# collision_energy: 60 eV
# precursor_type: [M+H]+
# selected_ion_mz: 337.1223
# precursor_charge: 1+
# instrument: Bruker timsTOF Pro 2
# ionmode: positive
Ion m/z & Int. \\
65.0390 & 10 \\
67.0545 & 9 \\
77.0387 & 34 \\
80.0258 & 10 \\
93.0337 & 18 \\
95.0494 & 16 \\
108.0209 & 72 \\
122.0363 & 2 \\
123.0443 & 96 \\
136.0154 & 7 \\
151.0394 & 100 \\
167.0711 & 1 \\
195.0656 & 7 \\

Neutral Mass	336.1144
Diagnostic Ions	77.0387 = phenyl
Formula	C16H20N2O4S
Groups	amide, alcohol, methoxy, benzene ring, thiazole
Smiles	CCc1nc(NC(=O)c2ccc(OC)c(OCCO)c2)sc1C
